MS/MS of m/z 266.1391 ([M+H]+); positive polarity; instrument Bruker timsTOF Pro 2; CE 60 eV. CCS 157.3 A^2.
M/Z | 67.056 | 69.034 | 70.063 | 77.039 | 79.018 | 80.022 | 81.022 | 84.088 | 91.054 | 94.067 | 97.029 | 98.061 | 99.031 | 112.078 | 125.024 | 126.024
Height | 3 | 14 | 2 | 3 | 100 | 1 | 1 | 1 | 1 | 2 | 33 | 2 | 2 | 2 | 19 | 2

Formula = C14H19NO4
Rdbe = 6
Groups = carboxylic acid; tertiary amine; furan
Smiles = O=C(O)c1ccc(CN(CC2CCOC2)C2CC2)o1
